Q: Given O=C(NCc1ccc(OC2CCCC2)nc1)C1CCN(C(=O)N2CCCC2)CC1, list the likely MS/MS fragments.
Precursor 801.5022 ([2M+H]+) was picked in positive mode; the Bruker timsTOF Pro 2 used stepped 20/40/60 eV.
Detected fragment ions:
(98.061, 2.8)
(108.045, 3.2)
(111.093, 2.6)
(112.077, 10.6)
(226.156, 6.1)
(262.120, 5.2)
(333.192, 41.8)
(334.191, 2.9)
(401.256, 100.0)
CCS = 281.8
